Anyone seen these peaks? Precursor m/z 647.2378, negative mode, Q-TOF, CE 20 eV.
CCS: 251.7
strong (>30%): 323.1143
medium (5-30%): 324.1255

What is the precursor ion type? [2M-H]-. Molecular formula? C17H16N4O3.
